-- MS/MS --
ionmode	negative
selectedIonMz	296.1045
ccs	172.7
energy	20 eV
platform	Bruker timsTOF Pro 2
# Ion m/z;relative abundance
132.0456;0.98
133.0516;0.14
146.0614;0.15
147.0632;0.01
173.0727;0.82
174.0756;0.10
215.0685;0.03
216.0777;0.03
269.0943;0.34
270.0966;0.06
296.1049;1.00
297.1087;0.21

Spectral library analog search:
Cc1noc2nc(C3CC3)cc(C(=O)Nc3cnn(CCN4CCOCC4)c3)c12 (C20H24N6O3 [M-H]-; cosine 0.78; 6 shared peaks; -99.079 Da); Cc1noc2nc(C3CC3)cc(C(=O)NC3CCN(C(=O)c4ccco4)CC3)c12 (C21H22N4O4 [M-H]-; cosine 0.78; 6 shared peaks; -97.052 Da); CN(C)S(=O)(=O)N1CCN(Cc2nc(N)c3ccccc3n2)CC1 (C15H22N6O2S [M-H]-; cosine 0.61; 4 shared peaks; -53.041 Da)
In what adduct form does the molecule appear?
[M-H]-
Empirical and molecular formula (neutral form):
C16H15N3O3
What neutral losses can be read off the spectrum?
CHN (hydrogen cyanide) to 269.0943
Report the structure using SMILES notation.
Cc1noc2nc(C3CC3)cc(C(=O)NCc3ccco3)c12
Which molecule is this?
6-cyclopropyl-N-[(furan-2-yl)methyl]-3-methyl-[1,2]oxazolo[5,4-b]pyridine-4-carboxamide
